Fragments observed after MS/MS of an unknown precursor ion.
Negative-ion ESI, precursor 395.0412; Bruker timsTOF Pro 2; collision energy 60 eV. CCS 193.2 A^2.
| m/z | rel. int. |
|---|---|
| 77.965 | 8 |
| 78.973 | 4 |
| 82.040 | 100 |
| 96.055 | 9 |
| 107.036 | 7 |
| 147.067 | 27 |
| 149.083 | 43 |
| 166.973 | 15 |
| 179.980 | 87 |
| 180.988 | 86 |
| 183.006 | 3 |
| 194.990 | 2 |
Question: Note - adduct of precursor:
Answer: [M-H]-
Question: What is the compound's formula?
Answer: C16H17ClN4O2S2
Question: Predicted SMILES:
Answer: Cc1nc2n(n1)CCCC2NS(=O)(=O)c1c(C)sc2ccc(Cl)cc12
